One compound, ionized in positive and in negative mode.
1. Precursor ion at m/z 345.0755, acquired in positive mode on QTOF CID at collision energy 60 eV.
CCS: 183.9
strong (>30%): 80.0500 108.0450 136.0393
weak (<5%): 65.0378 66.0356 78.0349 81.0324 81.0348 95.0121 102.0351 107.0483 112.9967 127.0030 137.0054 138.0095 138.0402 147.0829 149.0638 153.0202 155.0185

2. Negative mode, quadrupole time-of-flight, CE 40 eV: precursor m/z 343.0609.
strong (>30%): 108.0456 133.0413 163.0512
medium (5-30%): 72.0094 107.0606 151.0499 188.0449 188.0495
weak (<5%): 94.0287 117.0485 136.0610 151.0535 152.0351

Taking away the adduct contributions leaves 344.0682 from 345.0755 as [M+H]+; 344.0682 from 343.0609 as [M-H]-.
1. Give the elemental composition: C16H13ClN4O3
2. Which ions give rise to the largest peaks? from the [M+H]+ precursor, 136.0393 C7H6NO2+, 108.0450 C6H6NO+, 80.0500 C5H6N+
3. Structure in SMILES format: n1oc(CNC(=O)c2ccc(C)[nH]c2=O)nc1-c1ccc(Cl)cc1
